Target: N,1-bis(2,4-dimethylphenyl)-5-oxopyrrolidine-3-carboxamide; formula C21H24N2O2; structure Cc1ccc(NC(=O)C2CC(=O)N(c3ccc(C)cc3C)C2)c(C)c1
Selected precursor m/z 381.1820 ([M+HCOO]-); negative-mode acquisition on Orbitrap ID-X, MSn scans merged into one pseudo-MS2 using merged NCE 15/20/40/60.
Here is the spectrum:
41.9983 / 2 <CNO->
44.9978 / 5
55.0188 / 4 <C3H3O->
120.0818 / 14 <C8H10N->
130.0662 / 4 <C9H8N->
146.0611 / 4 <C9H8NO->
155.0741 / 2 <C11H9N->
156.0817 / 24 <C11H10N->
158.0970 / 4 <C11H12N->
174.0919 / 59 <C11H12NO->
184.0763 / 3 <C12H10NO->
202.0870 / 59 <C12H12NO2->
335.1760 / 100 <C21H23N2O2->
